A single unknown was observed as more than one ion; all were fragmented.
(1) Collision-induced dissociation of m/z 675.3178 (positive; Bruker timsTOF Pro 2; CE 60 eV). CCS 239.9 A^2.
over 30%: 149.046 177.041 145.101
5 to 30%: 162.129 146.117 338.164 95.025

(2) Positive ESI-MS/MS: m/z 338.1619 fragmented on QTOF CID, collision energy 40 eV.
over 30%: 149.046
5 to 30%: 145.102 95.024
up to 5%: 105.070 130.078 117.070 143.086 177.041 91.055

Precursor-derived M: 337.1553 from 675.3178 as [2M+H]+, 337.1546 from 338.1619 as [M+H]+.
{"formula": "C18H19N5O2", "fragments": "from the [M+H]+ precursor, 149.046 C6H5N4O+, 145.102 C11H13+, 130.078 C10H10+, 105.070 C8H9+", "smiles": "Cc1ccccc1C1CCCN1C(=O)Cn1ncn2nccc2c1=O"}
